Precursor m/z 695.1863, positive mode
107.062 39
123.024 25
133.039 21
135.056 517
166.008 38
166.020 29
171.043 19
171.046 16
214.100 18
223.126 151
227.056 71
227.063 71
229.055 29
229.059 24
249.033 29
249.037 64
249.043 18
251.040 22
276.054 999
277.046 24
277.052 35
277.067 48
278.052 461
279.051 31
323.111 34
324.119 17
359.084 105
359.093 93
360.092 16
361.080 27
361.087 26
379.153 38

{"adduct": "[2M+Na]+", "formula": "C15H17ClN4O3", "fragments": "276.054 C13H11ClN3O2+, 227.056 C11H7N4O2+, 135.056 C7H7N2O+", "smiles": "C(Nc1ccc(C(=O)NCCO)c(Cl)c1)c1noc(C2CC2)n1", "instrument": "Bruker timsTOF Pro 2", "collision_energy": "60 eV", "ccs": "252.7"}
